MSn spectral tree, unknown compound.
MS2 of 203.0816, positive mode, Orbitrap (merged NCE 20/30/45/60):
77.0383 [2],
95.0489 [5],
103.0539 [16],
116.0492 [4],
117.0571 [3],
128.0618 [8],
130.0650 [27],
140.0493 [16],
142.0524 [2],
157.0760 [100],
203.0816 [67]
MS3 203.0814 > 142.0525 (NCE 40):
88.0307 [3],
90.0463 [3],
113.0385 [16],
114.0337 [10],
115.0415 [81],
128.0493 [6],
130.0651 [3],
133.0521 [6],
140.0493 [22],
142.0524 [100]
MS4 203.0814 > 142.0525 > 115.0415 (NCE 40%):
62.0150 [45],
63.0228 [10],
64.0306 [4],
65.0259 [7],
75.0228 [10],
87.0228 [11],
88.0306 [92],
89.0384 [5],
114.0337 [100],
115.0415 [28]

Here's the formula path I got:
C11H11N2O2+ -(C2H5O2)-> C9H6N2+ -(CHN)-> C8H5N+
adduct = [M+H]+
formula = C11H10N2O2
smiles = O=C(O)Cc1cn[nH]c1-c1ccccc1
name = 3-(Phenyl)-1H-pyrazole-4-acetic acid
